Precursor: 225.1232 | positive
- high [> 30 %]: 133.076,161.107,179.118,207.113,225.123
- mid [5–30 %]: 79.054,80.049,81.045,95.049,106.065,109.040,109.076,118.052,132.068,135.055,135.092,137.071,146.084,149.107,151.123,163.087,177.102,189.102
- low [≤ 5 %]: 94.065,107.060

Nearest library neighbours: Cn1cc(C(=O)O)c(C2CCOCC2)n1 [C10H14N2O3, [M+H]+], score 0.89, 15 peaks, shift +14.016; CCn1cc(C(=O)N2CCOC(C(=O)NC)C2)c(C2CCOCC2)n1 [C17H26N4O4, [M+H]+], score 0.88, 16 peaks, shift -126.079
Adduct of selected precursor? [M+H]+
Candidate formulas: C9H18F2N2S (+0.2 ppm), C11H16N2O3 (-0.8 ppm), C6H17ClN6O (+3.1 ppm)
Anyone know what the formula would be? C11H16N2O3
Which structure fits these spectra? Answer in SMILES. CCn1cc(C(=O)O)c(C2CCOCC2)n1
Instrument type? Orbitrap ID-X, MSn scans merged into one pseudo-MS2
Collision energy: NCE 15/20/30/40/60 merged
